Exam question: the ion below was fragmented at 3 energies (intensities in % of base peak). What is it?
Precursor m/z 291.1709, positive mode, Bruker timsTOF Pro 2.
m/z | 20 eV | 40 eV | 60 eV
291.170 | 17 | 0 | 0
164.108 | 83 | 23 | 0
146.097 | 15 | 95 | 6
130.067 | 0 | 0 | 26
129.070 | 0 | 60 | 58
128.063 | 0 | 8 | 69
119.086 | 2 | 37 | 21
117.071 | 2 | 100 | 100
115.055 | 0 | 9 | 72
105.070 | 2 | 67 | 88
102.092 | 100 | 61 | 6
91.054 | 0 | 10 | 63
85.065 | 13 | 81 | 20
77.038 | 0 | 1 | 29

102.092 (C5H12NO+) dominates at low energy and 117.071 (C9H9+) at high energy.
ADDUCT: [M+H]+
FRAGMENTS: 164.108 C10H14NO+, 146.097 C10H12N+, 130.067 C9H8N+, 129.070 C10H9+, 128.063 C10H8+, 119.086 C9H11+, 117.071 C9H9+, 115.055 C9H7+
FORMULA: C16H22N2O3
SMILES: O=C(NCC1CCCO1)NCC1Cc2ccccc2CO1
